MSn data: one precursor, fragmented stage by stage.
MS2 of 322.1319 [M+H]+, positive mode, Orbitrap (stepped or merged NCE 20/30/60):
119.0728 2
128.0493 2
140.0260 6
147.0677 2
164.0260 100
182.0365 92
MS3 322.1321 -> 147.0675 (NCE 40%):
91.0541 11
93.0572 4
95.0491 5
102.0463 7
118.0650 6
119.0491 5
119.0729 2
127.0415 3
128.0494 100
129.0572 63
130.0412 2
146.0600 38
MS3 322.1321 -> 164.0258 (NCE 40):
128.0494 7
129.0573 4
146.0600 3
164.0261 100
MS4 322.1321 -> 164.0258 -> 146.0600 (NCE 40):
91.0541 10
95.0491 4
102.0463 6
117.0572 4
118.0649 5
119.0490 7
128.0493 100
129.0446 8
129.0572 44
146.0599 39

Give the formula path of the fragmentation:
C16H21ClN3O2+ -(C7H14N2O2)-> C9H7ClN+
1. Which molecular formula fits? C16H20ClN3O2
2. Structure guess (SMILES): CCNc1ccc(Cl)cc1C(=O)N1CCN(C2CC2)C(=O)C1
